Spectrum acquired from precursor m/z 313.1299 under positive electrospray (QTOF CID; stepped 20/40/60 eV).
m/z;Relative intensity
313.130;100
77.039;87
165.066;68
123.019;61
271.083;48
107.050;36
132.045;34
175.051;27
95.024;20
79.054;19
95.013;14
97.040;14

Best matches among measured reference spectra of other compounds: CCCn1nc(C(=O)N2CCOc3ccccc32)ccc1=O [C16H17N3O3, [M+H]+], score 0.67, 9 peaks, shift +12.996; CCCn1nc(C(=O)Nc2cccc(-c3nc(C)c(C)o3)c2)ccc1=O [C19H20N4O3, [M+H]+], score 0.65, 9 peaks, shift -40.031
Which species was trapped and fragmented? [M+H]+
What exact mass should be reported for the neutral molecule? 312.1222
Based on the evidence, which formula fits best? C16H16N4O3
Neutral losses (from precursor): C3H6 (propene) to 271.083
Characteristic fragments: 77.039 = phenyl
Identify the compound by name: 6-[3-(phenoxymethyl)-1,2,4-oxadiazol-5-yl]-2-propyl-2,3-dihydropyridazin-3-one
Structure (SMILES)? CCCn1nc(-c2nc(COc3ccccc3)no2)ccc1=O
